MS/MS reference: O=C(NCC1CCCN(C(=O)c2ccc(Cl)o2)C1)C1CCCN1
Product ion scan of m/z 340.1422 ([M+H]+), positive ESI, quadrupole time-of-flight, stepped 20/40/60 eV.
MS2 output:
Mass I Annotation
70.0660 9 C4H8N+
124.0768 2 C7H10NO+
128.9747 21 C5H2ClO2+
141.1032 5 C7H13N2O+
172.0171 4 C7H7ClNO2+
226.0635 20 C11H13ClNO2+
243.0902 44 C11H16ClN2O2+
340.1428 100 C16H23ClN3O3+
CCS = 173.5
